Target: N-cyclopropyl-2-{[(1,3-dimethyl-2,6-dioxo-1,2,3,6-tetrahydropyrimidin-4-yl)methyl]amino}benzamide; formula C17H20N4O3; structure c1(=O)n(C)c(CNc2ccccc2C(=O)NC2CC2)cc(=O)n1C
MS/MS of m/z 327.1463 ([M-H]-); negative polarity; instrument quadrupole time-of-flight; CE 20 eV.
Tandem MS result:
131.038 2
139.051 100 C6H7N2O2-
145.040 14 C8H5N2O-
185.071 2
187.088 65 C11H11N2O-
188.085 3
198.042 7
239.082 58
327.148 7 C17H19N4O3-
CCS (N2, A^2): 177.4
